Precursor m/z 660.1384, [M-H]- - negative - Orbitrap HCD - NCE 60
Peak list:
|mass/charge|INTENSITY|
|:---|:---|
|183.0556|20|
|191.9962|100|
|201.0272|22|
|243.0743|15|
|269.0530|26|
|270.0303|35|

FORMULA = C32H23ClF3N7O4
NAME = EGFR-IN-8
SMILES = O=C(Nc1cccc(-c2nc(-c3ccc(NC(=O)c4cccnc4)cc3Cl)no2)c1)Nc1ccc(NC(=O)C2CC2)c(C(F)(F)F)c1
